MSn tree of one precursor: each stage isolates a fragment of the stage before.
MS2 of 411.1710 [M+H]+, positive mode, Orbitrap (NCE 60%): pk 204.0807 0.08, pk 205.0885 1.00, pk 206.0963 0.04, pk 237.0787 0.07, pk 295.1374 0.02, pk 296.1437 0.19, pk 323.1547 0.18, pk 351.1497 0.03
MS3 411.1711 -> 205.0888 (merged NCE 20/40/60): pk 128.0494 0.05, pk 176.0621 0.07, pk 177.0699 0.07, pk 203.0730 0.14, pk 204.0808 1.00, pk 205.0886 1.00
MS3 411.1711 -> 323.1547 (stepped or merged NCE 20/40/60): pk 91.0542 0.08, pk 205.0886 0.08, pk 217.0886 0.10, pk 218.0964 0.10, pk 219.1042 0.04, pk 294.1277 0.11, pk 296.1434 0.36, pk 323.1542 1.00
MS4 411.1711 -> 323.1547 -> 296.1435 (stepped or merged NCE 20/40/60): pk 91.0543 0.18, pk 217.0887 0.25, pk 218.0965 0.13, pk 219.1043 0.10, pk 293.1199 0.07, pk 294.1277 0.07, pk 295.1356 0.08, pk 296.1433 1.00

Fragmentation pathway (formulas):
C26H23N2O3+ -(C11H12NO3)-> C15H11N+
C26H23N2O3+ -(C3H4O3)-> C23H19N2+ -(CHN)-> C22H18N+
Formula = C26H22N2O3
Smiles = COC(=O)C(Cc1ccccc1)NC(=O)c1cc(-c2ccccc2)nc2ccccc12
